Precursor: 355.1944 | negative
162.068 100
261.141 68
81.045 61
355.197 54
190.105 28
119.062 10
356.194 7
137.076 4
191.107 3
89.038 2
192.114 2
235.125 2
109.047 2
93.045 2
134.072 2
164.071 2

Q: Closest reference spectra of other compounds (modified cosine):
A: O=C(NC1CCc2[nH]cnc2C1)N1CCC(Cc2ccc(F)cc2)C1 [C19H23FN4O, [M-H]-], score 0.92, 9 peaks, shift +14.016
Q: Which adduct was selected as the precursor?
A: [M-H]-
Q: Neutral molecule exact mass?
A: 356.2012
Q: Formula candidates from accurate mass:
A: C22H29ClN2 (-0.7 ppm), C20H25FN4O (+1.2 ppm), C12H24N10O3 (-4.5 ppm), C20H28N4S (-5.0 ppm); 44 CHNOPSFCl formulas within 10 ppm
Q: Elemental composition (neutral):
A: C20H25FN4O
Q: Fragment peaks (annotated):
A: 261.141 C15H18FN2O-, 190.105 C12H13FN-, 162.068 C8H8N3O-, 119.062 C7H7N2-, 81.045 C4H5N2-
Q: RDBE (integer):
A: 10
Q: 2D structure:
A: Cc1cc(F)ccc1C1CCN(C(=O)NC2CCc3[nH]cnc3C2)CC1
Q: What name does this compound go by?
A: 4-(4-fluoro-2-methylphenyl)-N-(4,5,6,7-tetrahydro-1H-1,3-benzodiazol-5-yl)piperidine-1-carboxamide
Q: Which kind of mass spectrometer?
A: Bruker timsTOF Pro 2
Q: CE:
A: 40 eV
Q: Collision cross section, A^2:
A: 184.6
